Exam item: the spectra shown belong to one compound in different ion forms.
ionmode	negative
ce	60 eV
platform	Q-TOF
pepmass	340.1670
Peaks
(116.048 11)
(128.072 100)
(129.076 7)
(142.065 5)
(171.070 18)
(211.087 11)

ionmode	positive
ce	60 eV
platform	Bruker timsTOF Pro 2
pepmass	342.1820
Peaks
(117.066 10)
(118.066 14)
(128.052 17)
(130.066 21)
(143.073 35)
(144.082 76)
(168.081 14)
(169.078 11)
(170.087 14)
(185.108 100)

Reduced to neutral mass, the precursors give 341.1743 from 340.1670 as [M-H]-; 341.1747 from 342.1820 as [M+H]+.
Give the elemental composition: C19H23N3O3. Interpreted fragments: from the [M-H]- precursor, 211.087 C13H11N2O-, 142.065 C10H8N-, 128.072 C6H10NO2-. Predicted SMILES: Cc1nn(-c2ccccc2)c(C)c1CC(=O)N1CCC(C(=O)O)CC1.
